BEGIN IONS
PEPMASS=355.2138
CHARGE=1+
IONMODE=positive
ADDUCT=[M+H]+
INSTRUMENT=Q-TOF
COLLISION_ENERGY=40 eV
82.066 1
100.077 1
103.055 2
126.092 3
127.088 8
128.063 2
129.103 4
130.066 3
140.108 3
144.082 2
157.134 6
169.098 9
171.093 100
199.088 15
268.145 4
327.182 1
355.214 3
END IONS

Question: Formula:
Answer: C20H26N4O2
Question: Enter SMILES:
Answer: C(=O)(Cn1cc(-c2ccccc2)c(C)n1)N1CCC(N2CCOCC2)C1
